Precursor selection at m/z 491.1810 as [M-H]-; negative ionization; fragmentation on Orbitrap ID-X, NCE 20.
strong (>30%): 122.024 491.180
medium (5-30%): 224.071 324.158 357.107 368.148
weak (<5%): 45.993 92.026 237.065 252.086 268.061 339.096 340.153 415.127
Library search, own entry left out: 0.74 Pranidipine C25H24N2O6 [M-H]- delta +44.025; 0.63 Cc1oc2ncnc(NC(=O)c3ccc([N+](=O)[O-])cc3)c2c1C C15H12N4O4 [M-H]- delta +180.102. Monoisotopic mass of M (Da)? 492.1897. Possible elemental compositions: C27H28N2O7 (-2.8 ppm), C25H36ClF3S2 (-3.3 ppm), C26H34FO4PS (-3.4 ppm), C21H42Cl2O4S2 (-3.8 ppm); 158 CHNOPSFCl formulas within 5 ppm. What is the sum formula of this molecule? C27H28N2O7. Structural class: Pyridines and derivatives / Hydropyridines. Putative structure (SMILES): COCCOC(=O)C1=C(C)NC(C)=C(C(=O)OCC=Cc2ccccc2)C1c1cccc([N+](=O)[O-])c1. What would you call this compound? cilnidipine.
